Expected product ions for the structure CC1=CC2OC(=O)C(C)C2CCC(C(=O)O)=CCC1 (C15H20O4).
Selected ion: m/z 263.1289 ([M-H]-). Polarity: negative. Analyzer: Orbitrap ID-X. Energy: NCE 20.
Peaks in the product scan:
m/z,INTENSITY
73.029,69
219.138,71
263.128,100
